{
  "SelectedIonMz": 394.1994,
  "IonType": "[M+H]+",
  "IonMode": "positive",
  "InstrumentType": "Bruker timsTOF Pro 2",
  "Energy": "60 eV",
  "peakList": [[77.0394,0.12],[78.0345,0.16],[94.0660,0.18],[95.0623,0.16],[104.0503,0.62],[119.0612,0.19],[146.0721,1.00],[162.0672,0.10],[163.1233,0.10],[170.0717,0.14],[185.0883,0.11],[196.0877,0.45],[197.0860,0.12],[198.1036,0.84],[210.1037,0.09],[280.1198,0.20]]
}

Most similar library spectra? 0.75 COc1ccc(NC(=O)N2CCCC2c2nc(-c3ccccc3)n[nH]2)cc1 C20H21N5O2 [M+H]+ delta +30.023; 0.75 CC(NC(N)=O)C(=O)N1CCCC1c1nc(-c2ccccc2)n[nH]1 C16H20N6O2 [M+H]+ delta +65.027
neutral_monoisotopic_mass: 393.1913
So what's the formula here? C20H23N7O2
Functional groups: amide; benzene ring; pyrrolidine
Can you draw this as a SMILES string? O1CC(C)(Cn2cc(C(=O)N3CCCC3c3nc(-c4ccccc4)n[nH]3)nn2)C1
Exam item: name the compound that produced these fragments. 5-(1-{1-[(3-methyloxetan-3-yl)methyl]-1H-1,2,3-triazole-4-carbonyl}pyrrolidin-2-yl)-3-phenyl-1H-1,2,4-triazole
